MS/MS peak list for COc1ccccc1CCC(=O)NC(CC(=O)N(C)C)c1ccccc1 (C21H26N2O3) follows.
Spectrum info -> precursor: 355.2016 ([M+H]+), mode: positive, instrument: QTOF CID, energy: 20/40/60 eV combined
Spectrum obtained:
mz,intensity,formula
91.0550,22,C7H7+
103.0546,22,C8H7+
106.0655,100,C7H8N+
121.0653,48,C8H9O+
131.0496,55,C9H7O+
148.0758,27,C9H10NO+
268.1333,73,C17H18NO2+
310.1440,100,C19H20NO3+
